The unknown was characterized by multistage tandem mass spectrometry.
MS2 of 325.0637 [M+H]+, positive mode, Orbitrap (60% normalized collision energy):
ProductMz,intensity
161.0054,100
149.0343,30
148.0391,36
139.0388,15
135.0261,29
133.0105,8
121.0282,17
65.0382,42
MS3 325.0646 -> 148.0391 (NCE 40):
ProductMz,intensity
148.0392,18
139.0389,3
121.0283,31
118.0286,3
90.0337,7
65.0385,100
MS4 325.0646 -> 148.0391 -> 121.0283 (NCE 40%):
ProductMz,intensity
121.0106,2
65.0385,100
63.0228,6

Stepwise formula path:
C17H13N2O3S+ -(C9H7NOS)-> C8H6NO2+ -(CHN)-> C7H5O2+
formula: C17H12N2O3S
smiles: c1ccc2c(C(=O)NN=Cc3ccc4c(c3)OCO4)csc2c1
